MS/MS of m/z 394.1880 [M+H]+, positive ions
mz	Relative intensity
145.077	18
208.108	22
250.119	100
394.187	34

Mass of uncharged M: 393.1801
Assigned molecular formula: C21H23N5O3
Main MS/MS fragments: 250.119 C12H16N3O3+; 208.108 C10H14N3O2+; 145.077 C9H9N2+
What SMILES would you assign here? c1(CCC(=O)Nc2cnc3ccccc3c2)c(C)nc(N2CCOCC2)[nH]c1=O
Instrument: Bruker timsTOF Pro 2
Energy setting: 20 eV
CCS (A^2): 202.9
